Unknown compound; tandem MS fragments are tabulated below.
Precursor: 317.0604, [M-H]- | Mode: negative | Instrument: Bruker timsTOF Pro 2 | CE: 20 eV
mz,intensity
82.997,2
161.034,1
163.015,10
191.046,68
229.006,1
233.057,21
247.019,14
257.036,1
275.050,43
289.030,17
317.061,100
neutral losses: C2H2O (ketene) to 275.050
formula: C15H14N2O4S
smiles: c1ccc(C(=O)Nc2cc3c(cc2NC(C)=O)OCCO3)s1
